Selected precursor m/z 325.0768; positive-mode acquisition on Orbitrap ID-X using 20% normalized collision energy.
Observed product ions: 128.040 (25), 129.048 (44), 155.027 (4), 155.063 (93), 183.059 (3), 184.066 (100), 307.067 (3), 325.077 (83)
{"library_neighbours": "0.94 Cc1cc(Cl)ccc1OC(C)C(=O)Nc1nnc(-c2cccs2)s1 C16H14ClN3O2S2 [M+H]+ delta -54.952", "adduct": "[M+H]+", "formula": "C15H17ClN2O2S", "smiles": "Cc1cc(Cl)ccc1OC(C)C(=O)Nc1nc(C)c(C)s1"}
